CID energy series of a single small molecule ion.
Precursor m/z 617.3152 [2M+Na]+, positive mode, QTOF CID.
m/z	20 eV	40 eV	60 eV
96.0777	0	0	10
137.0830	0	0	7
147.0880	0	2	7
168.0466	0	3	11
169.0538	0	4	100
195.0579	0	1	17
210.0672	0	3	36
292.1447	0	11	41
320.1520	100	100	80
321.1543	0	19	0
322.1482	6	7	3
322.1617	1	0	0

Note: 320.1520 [C13H23N5NaOS+] is the top peak at low CE, replaced by 169.0538 [C6H9N4S+] once the energy is high.
{"fragments": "320.1520 C13H23N5NaOS+, 169.0538 C6H9N4S+, 96.0777 C4H11NNa+", "formula": "C13H23N5OS", "smiles": "CC(C)(C)NC(=O)CSc1nnnn1C1CCCCC1"}
